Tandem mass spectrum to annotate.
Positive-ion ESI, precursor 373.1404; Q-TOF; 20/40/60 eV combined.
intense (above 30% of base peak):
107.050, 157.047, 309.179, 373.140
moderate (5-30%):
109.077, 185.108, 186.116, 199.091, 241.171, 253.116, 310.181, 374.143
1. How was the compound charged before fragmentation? [M+H]+
2. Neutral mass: 372.1319
3. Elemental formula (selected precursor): C17H23F2N2O3S+
4. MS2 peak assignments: 157.047 C8H7F2O+
5. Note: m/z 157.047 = C8H7F2O+
6. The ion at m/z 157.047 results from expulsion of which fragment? C9H16N2O2S
7. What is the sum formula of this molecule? C17H22F2N2O3S
8. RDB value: 7
9. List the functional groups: benzene ring; imidazole
10. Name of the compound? 1-butyl-2-{[4-(difluoromethoxy)phenyl]methanesulfonyl}-4,5-dimethyl-1H-imidazole
11. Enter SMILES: CCCCn1c(S(=O)(=O)Cc2ccc(OC(F)F)cc2)nc(C)c1C
